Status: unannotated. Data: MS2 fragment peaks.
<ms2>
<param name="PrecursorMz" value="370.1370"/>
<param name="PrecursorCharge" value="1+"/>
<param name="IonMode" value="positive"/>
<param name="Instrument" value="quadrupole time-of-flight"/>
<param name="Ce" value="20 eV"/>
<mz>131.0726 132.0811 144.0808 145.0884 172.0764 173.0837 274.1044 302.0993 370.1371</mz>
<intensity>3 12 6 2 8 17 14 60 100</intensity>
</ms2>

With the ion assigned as [M+H]+, the free molecule has mass 370.1370 - 1.0073 = 369.1297.
Tolerance 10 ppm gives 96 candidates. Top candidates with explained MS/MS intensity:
C15H15N9O3 -0.2 ppm, 100%
C13H17F2N9S +0.4 ppm, 100%
C20H17F2N3O2 +2.3 ppm, 100%
C14H19N5O7 +3.5 ppm, 100%
On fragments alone C20H17F2N3O2 and C15H15N9O3 are a draw. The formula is C20H17F2N3O2 (+2.3 ppm, RDBE 13).
Fragment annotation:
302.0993 C17H14F2NO2+, loss of C3H4N2
274.1044 C16H14F2NO+, loss of C4H4N2O
173.0837 C11H11NO+, loss of C9H7F2N2O
144.0808 C10H10N+, loss of C10H8F2N2O2
132.0811 C9H10N+, loss of C11H8F2N2O2
Structural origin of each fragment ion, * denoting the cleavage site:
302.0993 *C1Cc2ccccc2N(C(=O)COc2ccc(F)cc2F)C1
173.0837 *CC(=O)N1CC(*)Cc2ccccc21
132.0811 *C1Cc2ccccc2N(*)C1
Taken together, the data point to 2-(2,4-difluorophenoxy)-1-[3-(1H-pyrazol-1-yl)-1,2,3,4-tetrahydroquinolin-1-yl]ethan-1-one (C20H17F2N3O2; Fc1cc(F)ccc1OCC(=O)N1CC(n2cccn2)Cc2ccccc21).
